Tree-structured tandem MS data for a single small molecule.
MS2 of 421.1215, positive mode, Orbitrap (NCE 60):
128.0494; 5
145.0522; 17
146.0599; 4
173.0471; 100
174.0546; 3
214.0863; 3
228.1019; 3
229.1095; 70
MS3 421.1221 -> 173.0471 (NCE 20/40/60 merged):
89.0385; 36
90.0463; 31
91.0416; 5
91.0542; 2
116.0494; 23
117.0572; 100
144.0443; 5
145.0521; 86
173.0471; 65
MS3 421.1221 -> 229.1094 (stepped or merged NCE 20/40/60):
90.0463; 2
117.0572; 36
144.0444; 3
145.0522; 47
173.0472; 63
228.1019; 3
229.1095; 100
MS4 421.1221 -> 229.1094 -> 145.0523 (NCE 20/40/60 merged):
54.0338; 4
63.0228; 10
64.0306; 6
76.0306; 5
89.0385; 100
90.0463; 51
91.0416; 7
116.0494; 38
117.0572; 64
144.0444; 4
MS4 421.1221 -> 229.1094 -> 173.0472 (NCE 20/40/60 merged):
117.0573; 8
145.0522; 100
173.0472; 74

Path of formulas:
C23H21N2O4S+ -(C13H14NO2S)-> C10H7NO2+
C23H21N2O4S+ -(C9H6NO2S)-> C14H15NO2+ -(C5H8O)-> C9H7NO+
C23H21N2O4S+ -(C9H6NO2S)-> C14H15NO2+ -(C4H8)-> C10H7NO2+
1. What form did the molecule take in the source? [M+H]+
2. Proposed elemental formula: C23H20N2O4S
3. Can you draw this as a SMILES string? CC1(C)CC(=O)c2c(oc3ccc(NS(=O)(=O)c4cccc5cccnc45)cc23)C1
4. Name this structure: N-(7,7-dimethyl-9-oxo-6,7,8,9-tetrahydrodibenzo[b,d]furan-2-yl)-8-quinolinesulfonamide
